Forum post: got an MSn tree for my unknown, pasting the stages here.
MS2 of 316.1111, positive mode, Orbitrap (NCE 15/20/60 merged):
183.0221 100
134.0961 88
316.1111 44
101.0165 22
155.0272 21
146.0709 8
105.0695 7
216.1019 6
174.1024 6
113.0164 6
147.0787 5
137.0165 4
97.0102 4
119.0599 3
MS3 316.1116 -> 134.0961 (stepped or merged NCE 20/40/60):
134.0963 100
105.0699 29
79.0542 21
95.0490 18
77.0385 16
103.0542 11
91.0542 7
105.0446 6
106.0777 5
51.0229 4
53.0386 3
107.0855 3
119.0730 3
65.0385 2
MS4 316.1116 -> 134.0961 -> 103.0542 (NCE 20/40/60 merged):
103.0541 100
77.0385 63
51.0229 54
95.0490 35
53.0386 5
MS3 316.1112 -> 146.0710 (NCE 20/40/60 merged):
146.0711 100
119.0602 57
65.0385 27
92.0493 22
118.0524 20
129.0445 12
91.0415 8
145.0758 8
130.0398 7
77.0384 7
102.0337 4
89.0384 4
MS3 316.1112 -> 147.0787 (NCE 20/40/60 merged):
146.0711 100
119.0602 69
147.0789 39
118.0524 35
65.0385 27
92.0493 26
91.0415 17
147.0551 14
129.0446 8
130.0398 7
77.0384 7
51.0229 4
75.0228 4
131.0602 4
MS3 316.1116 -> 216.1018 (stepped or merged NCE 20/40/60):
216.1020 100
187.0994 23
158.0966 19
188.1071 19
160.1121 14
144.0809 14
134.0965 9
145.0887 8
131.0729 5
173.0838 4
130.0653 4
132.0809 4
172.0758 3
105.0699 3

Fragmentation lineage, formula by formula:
C16H18N3O2S+ -(C7H6N2O2S)-> C9H12N+ -(CH5N)-> C8H7+
C16H18N3O2S+ -(C3H4N2S)-> C13H14NO2+
ADDUCT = [M+H]+
FORMULA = C16H17N3O2S
SMILES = Cc1ccc(N2CC(C(=O)Nc3nccs3)CC2=O)c(C)c1
NAME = 1-(2,4-dimethylphenyl)-5-oxo-N-(1,3-thiazol-2-yl)pyrrolidine-3-carboxamide
